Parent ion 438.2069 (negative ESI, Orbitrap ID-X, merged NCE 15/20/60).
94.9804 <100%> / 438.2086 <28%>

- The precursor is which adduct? [M+Cl]-
- What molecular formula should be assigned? C24H29N5O
- Rings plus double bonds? 13
